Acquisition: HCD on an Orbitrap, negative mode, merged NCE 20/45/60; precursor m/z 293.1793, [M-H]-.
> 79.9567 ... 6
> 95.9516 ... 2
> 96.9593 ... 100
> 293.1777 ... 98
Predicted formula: C14H30O4S. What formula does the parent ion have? C14H29O4S-. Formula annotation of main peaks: 79.9567 O3S-. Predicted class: Organic sulfuric acids and derivatives / Sulfuric acid esters. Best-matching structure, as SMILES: CCCCCCCCCCCCCCOS(=O)(=O)O. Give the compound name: myristyl sulfate.
